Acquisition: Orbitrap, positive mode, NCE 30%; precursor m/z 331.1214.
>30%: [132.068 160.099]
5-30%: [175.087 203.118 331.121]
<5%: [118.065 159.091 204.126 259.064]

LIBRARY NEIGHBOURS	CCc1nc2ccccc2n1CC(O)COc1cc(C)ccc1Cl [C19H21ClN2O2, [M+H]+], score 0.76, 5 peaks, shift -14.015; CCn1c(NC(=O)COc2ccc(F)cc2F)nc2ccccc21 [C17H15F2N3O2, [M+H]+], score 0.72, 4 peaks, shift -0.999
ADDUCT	[M+H]+
CANDIDATE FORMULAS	C13H16F2N4O4 (+0.5 ppm), C14H20FN2O4P (-1.1 ppm), C18H19ClN2O2 (+1.9 ppm), C9H15FN10OS (+1.9 ppm), C10H23ClN4O4S (+3.8 ppm); 32 CHNOPSFCl formulas within 5 ppm
FORMULA	C18H19ClN2O2
RDBE	10
SMILES	CCOCCn1c(COc2ccc(Cl)cc2)nc2ccccc21
